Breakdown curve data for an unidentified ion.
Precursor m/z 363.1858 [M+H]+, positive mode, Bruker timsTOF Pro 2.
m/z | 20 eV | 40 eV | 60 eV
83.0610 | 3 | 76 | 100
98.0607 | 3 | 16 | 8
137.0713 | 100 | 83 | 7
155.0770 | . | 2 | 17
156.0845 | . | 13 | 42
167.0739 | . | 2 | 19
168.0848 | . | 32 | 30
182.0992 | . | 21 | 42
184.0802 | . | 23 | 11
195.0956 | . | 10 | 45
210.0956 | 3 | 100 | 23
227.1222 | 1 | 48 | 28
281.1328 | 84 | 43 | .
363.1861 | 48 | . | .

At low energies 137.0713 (C7H9N2O+) dominates the spectrum; 83.0610 (C4H7N2+) does so at high energies.
Fragments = 281.1328 C14H21N2O2S+; 227.1222 C11H19N2OS+; 210.0956 C11H16NOS+; 195.0956 C10H15N2S+; 184.0802 C9H14NOS+; 182.0992 C10H16NS+; 168.0848 C9H14NS+; 156.0845 C8H14NS+
Formula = C18H26N4O2S
Smiles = Cc1cnn(CCC(=O)N2CCOC(c3nc(C(C)(C)C)cs3)C2)c1
